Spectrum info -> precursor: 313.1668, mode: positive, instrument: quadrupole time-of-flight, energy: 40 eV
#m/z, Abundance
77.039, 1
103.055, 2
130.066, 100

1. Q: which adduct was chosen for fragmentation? [M+H]+
2. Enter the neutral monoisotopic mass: 312.1586
3. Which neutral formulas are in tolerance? C14H29FO2S2 (+0.7 ppm), C17H20N4O2 (+2.9 ppm), C12H18F2N8 (-8.7 ppm), C11H25ClN4O4 (+9.9 ppm); 31 CHNOPSFCl formulas within 10 ppm
4. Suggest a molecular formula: C17H20N4O2
5. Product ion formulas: 130.066 C9H8N+
6. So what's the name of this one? [(1H-indol-7-yl)methyl]({[(2R,5S)-5-(3-methyl-1,2,4-oxadiazol-5-yl)oxolan-2-yl]methyl})amine
7. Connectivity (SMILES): Cc1noc(C2CCC(CNCc3cccc4cc[nH]c34)O2)n1
